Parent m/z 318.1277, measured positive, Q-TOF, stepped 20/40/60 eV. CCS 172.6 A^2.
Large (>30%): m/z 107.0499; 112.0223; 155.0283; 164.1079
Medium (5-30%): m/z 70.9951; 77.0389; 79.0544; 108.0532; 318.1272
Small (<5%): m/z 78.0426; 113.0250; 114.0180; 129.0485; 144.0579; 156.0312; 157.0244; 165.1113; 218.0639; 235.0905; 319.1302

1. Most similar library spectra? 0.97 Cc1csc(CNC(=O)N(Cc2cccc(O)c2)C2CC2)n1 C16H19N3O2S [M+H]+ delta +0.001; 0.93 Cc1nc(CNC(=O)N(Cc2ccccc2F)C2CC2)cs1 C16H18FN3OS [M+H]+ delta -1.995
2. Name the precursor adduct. [M+H]+
3. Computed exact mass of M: 317.1198
4. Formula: C16H19N3O2S
5. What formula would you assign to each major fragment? 164.1079 C10H14NO+; 112.0223 C5H6NS+; 107.0499 C7H7O+
6. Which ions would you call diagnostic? 77.0389 = phenyl
7. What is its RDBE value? 9
8. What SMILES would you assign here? Cc1nc(CNC(=O)N(Cc2cccc(O)c2)C2CC2)cs1
